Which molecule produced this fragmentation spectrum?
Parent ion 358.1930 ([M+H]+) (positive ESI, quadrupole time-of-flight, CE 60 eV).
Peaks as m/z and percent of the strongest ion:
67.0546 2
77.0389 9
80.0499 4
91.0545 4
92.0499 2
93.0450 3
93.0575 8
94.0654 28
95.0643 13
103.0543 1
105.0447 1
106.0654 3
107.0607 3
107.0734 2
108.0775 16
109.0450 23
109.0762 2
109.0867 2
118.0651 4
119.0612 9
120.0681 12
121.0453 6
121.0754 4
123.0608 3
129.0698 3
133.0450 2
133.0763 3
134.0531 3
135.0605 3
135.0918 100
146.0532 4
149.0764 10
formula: C20H24FN3O2
smiles: C1CCC(NC(=O)C2(c3cccc(F)c3)CCOCC2)c2cn(C)nc21
